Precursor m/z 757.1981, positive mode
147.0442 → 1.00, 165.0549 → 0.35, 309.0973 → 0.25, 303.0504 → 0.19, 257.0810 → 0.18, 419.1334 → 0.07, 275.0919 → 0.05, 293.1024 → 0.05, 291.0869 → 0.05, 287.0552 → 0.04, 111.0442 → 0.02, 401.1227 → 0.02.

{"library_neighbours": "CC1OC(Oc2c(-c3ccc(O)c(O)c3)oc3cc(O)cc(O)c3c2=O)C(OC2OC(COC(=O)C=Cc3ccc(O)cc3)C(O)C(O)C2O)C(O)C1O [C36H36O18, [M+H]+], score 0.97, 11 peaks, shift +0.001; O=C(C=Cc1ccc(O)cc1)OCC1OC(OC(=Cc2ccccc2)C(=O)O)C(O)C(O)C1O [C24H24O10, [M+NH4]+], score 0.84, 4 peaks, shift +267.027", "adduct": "[M+H]+", "formula": "C36H36O18", "fragments": "309.0973 C15H17O7+, 165.0549 C9H9O3+, 147.0442 C9H7O2+", "class": "Flavonoid glycosides", "smiles": "CC1OC(OCC2OC(Oc3c(-c4ccc(O)c(O)c4)oc4cc(O)cc(O)c4c3=O)C(O)C(O)C2OC(=O)C=Cc2ccc(O)cc2)C(O)C(O)C1O", "name": "Variabiloside E", "instrument": "Orbitrap ID-X", "collision_energy": "NCE 15%"}
